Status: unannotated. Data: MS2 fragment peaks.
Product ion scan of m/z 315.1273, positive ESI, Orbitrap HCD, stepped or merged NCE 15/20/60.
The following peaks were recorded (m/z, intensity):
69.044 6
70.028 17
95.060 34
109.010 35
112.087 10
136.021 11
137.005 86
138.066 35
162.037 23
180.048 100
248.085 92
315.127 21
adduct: [M+H]+
formula: C16H18N4OS
smiles: O=C(CC(c1ccsc1)n1cccc1)NCCn1cccn1
